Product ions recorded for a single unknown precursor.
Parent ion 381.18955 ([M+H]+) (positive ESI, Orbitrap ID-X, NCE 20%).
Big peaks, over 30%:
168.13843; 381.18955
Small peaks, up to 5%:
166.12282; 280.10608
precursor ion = C19H24F3N4O+
formula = C19H23F3N4O
rdbe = 9
groups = tertiary amine, benzene ring, piperidine, pyrimidine, trifluoromethyl
smiles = FC(F)(F)c1nc(NC2CCN(CC3CCCO3)CC2)c2ccccc2n1
